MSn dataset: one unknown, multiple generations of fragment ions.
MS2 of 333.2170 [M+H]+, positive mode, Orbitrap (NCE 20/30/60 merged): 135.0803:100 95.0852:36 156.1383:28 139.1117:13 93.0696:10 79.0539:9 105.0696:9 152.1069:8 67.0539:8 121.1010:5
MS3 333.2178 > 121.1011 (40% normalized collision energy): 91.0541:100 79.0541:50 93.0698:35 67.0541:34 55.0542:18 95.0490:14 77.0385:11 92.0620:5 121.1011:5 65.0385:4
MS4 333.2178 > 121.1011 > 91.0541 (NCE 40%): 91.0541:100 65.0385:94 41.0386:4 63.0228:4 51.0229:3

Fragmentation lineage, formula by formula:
C19H29N2O3+ -(C10H16N2O3)-> C9H13+ -(C2H6)-> C7H7+
Formula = C19H28N2O3
Smiles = COc1cc(CNC(=O)NC2CCCC23CCOCC3)ccc1C
